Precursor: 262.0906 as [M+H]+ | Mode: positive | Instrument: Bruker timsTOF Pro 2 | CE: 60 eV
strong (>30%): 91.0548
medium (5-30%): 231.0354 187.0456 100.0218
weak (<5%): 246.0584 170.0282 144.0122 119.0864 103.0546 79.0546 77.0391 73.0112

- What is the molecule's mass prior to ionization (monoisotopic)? 261.0823
- Formula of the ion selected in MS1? C14H16NO2S+
- Which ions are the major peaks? 246.0584 C13H12NO2S+, 231.0354 C12H9NO2S+, 187.0456 C11H9NS+, 144.0122 C5H6NO2S+, 103.0546 C8H7+, 100.0218 C4H6NS+, 77.0391 C6H5+
- formula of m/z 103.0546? C8H7+
- What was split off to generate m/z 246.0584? CH4
- Do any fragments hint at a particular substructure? 77.0391 = phenyl
- Top-ranked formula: C14H15NO2S
- Hydrogen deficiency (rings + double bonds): 8
- Does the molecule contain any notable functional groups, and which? carboxylic acid, benzene ring, thiazole
- Molecular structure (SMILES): Cc1nc(C(C)(C)c2ccccc2)sc1C(=O)O
